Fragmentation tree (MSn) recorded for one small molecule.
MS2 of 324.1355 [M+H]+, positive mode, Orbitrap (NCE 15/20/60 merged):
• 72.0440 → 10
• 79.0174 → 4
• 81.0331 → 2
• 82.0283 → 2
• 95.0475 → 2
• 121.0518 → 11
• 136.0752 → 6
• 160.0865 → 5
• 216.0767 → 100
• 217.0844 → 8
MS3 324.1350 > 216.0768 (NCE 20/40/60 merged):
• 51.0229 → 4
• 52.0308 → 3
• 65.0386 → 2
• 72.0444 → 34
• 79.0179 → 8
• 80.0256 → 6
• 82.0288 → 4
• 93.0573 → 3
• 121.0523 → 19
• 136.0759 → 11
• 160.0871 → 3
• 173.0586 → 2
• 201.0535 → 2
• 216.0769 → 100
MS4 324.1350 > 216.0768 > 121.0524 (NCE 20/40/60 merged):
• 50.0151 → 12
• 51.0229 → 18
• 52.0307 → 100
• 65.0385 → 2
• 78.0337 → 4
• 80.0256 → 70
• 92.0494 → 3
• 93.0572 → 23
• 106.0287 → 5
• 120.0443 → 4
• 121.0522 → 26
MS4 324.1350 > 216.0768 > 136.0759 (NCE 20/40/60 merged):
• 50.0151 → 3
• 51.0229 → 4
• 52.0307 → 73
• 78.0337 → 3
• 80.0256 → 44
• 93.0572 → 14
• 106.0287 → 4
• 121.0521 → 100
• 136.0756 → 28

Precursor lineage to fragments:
C18H18N3O3+ -(C7H8O)-> C11H10N3O2+
Q: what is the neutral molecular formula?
C18H17N3O3
Translate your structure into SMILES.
Cc1ccccc1OCc1ccc(-c2nc(C#N)c(N(C)C)o2)o1
